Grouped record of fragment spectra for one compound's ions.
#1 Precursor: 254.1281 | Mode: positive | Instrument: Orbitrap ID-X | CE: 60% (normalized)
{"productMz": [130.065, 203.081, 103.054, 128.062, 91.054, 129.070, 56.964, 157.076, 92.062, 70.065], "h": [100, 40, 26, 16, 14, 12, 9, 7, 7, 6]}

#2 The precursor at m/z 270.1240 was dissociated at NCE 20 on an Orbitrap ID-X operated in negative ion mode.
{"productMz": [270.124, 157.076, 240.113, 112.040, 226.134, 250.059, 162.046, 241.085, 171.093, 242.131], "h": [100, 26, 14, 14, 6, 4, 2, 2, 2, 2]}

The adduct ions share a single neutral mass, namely 271.1314 from 254.1281 as [M+H-H2O]+; 271.1313 from 270.1240 as [M-H]-.
- Formula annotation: C15H17N3O2
- Interpreted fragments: from the [M-H]- precursor, 240.113 C14H14N3O-, 226.134 C14H16N3-, 157.076 C10H9N2-, 112.040 C5H6NO2-
- Which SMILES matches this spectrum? c1(-c2cc(C(=O)NC3(CO)CC3)[nH]n2)ccc(C)cc1
